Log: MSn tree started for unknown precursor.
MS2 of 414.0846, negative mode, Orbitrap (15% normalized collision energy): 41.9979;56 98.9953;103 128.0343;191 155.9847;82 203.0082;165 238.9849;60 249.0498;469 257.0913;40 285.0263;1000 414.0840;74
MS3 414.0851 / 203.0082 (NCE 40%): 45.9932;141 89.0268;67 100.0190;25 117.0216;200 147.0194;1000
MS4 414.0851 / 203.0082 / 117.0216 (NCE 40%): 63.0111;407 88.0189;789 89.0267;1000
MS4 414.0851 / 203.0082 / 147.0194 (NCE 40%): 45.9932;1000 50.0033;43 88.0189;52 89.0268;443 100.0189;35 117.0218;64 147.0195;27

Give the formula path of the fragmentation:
C20H17ClN3O5-, minus C11H14ClNO gives C9H3N2O4-, minus C2NO3 gives C7H3NO-
C20H17ClN3O5-, minus C11H14ClNO gives C9H3N2O4-, minus C2O2 gives C7H3N2O2-
Adduct: [M-H]-
Formula: C20H18ClN3O5
Smiles: CCOC(=O)C(Cc1c[nH]c2ccccc12)NC(=O)c1ccc([N+](=O)[O-])cc1Cl
